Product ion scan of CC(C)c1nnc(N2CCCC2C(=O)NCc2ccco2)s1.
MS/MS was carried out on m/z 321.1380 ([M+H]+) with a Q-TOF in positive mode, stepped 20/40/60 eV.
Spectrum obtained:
STRONG (30-100%): 196.091 [C9H14N3S+]. MEDIUM (5-30%): 81.034 [C5H5O+],84.986 [C2HN2S+],127.033 [C5H7N2S+],224.086 [C10H14N3OS+],321.139 [C15H21N4O2S+].
CCS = 177.3
